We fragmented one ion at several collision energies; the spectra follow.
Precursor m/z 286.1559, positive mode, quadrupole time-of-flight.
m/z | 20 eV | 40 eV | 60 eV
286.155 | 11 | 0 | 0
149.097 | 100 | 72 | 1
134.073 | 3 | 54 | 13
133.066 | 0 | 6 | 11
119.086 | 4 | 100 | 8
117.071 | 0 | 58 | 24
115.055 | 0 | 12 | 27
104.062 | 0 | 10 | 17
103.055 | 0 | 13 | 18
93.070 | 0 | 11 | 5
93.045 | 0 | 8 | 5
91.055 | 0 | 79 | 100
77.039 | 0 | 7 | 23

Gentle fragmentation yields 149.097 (C10H13O+) as the main ion, while stronger fragmentation makes 91.055 (C7H7+) the main ion.
- Adduct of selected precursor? [M+H]+
- Which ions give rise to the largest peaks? 149.097 C10H13O+; 134.073 C7H8N3+; 133.066 C9H9O+; 119.086 C9H11+; 117.071 C9H9+; 115.055 C9H7+; 104.062 C8H8+; 103.055 C8H7+
- Which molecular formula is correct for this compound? C16H19N3O2
- Write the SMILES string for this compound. n1cc(C(=O)NCCc2cc(C)ccc2OC)ncc1C
- Name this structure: N-[2-(2-methoxy-5-methylphenyl)ethyl]-5-methylpyrazine-2-carboxamide
